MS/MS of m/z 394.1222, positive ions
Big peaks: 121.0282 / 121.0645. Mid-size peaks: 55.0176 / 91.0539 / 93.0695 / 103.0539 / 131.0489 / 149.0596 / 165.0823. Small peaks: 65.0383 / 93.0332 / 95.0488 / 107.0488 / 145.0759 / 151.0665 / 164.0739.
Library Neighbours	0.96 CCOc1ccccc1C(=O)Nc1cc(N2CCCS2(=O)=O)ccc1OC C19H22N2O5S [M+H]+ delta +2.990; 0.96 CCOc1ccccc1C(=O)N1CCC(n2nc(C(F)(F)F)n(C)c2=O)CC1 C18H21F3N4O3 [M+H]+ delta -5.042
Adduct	[M+H]+
Formula	C18H20FN3O4S
Fragments	131.0489 C9H7O+; 121.0645 C8H9O+; 121.0282 C7H5O2+
Groups	amide; aniline nitrogen; sulfonamide; benzene ring; aryl fluoride
Smiles	CN1c2ccc(F)cc2N(CCNC(=O)c2ccccc2OCC)S1(=O)=O
Instrument	Orbitrap ID-X
Collision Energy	NCE 60%
